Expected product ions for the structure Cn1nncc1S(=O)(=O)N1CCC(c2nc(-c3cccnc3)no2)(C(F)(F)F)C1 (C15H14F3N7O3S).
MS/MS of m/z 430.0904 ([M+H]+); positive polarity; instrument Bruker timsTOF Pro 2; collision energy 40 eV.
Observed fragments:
tall at m/z 265.0901 [C12H11F2N4O+]; 283.0805 [C12H10F3N4O+]; 285.0966 [C12H12F3N4O+].
medium at m/z 120.0565; 137.0219; 146.0364; 193.9892; 242.0544 [C10H7F3N3O+].
Ion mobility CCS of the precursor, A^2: 183.7
